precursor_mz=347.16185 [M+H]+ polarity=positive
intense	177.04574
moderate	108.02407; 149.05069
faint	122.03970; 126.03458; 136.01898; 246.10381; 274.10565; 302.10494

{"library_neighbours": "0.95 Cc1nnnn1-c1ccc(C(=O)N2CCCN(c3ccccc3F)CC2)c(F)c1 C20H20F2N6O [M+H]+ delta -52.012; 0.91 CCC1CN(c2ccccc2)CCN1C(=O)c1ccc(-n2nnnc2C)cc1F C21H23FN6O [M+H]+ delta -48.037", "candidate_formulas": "C16H27FN2OS2 (-0.9 ppm), C12H28Cl2N4O3 (+2.1 ppm), C16H19FN6O2 (-2.2 ppm); 38 CHNOPSFCl formulas within 5 ppm", "formula": "C16H19FN6O2", "fragments": "302.10494 C14H13FN5O2+, 108.02407 C6H3FN+", "groups": "amide; benzene ring; pyrrolidine; aryl fluoride", "smiles": "Cc1nnnn1-c1ccc(C(=O)N2CCCC2C(=O)N(C)C)c(F)c1", "instrument": "Orbitrap ID-X", "collision_energy": "NCE 15/20/60 merged"}
